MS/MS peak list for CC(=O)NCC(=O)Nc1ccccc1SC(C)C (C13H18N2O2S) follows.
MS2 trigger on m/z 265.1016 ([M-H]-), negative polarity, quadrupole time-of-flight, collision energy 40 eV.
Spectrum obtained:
dominant (30-100%): 123.015, 124.022, 150.002 | intermediate (5-30%): 134.007 | minor (0-5%): 181.044
Collision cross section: 161.7
